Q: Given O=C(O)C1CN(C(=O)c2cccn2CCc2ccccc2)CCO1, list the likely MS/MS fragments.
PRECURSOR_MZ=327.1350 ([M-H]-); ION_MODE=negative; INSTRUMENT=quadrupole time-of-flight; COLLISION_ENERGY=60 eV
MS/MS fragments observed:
(136.0540;6),(135.0549;18),(135.0510;6),(113.0004;5),(110.0253;7),(105.0444;35),(91.0304;100),(78.0346;9),(66.0344;12)
Ion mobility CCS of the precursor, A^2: 176.8
